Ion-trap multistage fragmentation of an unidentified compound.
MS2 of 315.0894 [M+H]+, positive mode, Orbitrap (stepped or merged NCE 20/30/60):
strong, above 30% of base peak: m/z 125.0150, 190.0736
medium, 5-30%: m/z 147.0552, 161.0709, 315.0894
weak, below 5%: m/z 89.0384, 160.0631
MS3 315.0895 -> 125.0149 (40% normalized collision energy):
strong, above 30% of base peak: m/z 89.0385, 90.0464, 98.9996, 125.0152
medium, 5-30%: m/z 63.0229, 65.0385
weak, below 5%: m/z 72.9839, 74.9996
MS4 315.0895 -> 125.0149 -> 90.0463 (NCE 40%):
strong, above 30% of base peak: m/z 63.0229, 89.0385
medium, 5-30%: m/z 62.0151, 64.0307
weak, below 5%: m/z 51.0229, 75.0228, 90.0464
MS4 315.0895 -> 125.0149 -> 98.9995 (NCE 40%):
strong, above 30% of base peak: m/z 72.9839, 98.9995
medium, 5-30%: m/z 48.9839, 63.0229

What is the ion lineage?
C17H16ClN2O2+ -(C10H10N2O2)-> C7H6Cl+ -(Cl)-> C7H6+
C17H16ClN2O2+ -(C10H10N2O2)-> C7H6Cl+ -(C2H2)-> C5H4Cl+
Formula	C17H15ClN2O2
Smiles	O(Cc1cccc(Cl)c1)c1ccc2cc(OC)cc(N)c2n1
